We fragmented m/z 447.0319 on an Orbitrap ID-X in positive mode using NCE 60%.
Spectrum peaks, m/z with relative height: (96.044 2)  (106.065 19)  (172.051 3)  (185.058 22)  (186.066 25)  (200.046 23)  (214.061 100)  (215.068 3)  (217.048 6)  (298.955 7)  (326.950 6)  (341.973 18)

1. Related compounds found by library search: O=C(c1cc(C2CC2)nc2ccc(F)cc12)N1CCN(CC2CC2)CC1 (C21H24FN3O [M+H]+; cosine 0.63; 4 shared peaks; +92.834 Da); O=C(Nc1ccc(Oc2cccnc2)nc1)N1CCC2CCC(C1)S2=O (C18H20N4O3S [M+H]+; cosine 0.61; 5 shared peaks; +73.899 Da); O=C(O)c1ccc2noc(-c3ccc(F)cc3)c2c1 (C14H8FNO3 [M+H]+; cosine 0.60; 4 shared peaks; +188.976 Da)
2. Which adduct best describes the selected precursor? [M+H]+
3. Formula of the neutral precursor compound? C18H15IN4O2
4. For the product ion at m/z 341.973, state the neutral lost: C7H7N
5. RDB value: 13
6. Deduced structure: COc1cc2c(cc1I)ncc1[nH]c(=O)n(C(C)c3ccccn3)c12
